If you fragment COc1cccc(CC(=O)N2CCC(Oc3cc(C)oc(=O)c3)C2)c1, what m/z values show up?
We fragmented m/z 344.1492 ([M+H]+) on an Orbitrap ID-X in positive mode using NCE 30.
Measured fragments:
strong (>30%): 70.065
medium (5-30%): 218.118 127.039
weak (<5%): 202.123 121.064
